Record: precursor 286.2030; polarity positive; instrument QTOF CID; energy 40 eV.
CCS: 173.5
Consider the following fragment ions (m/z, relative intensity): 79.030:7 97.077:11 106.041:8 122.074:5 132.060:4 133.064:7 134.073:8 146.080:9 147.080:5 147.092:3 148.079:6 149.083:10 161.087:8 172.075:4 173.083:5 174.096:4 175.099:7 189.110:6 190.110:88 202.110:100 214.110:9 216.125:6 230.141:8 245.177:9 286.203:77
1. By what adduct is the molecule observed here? [M+H]+
2. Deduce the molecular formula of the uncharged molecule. C16H23N5
3. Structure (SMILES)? Cc1cc(C)n(-c2ccc(N3CCCC3C(C)C)nn2)n1
